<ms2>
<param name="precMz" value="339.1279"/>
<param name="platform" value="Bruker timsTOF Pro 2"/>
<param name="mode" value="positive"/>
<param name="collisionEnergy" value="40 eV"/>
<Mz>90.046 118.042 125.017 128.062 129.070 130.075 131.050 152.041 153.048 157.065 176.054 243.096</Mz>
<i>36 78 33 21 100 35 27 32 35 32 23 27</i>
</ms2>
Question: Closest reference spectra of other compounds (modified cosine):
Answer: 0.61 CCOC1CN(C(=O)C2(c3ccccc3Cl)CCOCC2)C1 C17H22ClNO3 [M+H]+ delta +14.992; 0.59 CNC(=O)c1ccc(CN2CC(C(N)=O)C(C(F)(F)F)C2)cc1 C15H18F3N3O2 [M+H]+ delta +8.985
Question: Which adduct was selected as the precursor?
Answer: [M+H]+
Question: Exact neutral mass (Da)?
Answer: 338.1201
Question: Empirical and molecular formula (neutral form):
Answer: C18H18N4OS
Question: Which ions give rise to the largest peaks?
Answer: 157.065 C11H9O+; 153.048 C7H9N2S+; 152.041 C7H8N2S+; 125.017 C5H5N2S+; 90.046 C7H6+
Question: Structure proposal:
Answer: Cc1csc(N(C(=O)c2ccc(Cn3ccnc3)cc2)C2CC2)n1
